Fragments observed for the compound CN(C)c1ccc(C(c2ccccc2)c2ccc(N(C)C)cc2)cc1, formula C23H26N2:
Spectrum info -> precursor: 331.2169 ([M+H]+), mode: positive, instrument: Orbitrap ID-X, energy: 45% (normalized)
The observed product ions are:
MZ = 194.097, 195.105, 196.113, 208.113, 209.120, 210.128, 239.155, 272.144, 286.160, 315.186, 316.194, 331.217
Rel. Int. = 4, 8, 3, 2, 9, 6, 100, 7, 3, 10, 8, 2
